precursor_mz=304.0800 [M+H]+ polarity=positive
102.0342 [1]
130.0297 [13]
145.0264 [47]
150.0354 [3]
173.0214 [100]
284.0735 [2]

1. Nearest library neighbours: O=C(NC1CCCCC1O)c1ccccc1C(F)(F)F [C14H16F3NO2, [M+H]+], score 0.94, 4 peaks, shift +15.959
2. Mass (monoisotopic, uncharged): 303.0718
3. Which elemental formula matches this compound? C13H12F3NO4
4. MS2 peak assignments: 173.0214 C8H4F3O+; 150.0354 C8H5FNO+; 145.0264 C7H4F3+
5. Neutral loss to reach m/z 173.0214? C5H9NO3
6. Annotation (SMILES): O1CCN(C(=O)c2ccccc2C(F)(F)F)CC1C(=O)O
7. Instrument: Bruker timsTOF Pro 2
8. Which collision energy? 40 eV
